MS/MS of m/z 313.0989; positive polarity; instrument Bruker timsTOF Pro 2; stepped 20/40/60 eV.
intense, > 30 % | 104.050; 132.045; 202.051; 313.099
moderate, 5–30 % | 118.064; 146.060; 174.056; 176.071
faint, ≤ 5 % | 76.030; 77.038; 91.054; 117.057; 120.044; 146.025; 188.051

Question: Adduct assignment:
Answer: [M+H-CH3OH]+
Question: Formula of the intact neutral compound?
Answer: C18H17FN2O4
Question: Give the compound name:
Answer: methyl 3-({3-[(3-fluorophenyl)carbamoyl]phenyl}carbamoyl)propanoate
Question: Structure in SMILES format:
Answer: COC(=O)CCC(=O)Nc1cccc(C(=O)Nc2cccc(F)c2)c1
